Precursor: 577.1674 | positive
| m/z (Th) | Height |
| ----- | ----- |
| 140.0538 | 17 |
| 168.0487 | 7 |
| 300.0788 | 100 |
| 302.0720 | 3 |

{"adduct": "[2M+Na]+", "neutral_mass": "277.0885", "formula": "C13H15N3O2S", "instrument": "Bruker timsTOF Pro 2", "collision_energy": "60 eV", "ccs": "236.5"}
